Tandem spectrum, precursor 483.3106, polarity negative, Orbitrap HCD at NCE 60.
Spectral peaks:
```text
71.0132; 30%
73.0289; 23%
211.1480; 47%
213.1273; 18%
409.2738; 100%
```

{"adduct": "[M-H]-", "candidate_formulas": "C24H37FN10 (-1.6 ppm), C30H44O5 (-2.1 ppm), C22H46ClFN4O4 (-2.7 ppm), C18H42ClFN10O2 (+2.9 ppm), C23H44N6O3S (-3.5 ppm); 45 CHNOPSFCl formulas within 5 ppm", "formula": "C30H44O5", "class": "Lipids and lipid-like molecules > Prenol lipids", "np_class": "Terpenoids > Triterpenoids", "groups": "carboxylic acid; alcohol; prenyl", "smiles": "C=C(C)C1CC=C2C(=CCC3(C)C(C(CCC=C(C)C)C(=O)O)C(O)CC23C)C1(C)CCC(=O)O", "name": "Poricoic acid B"}
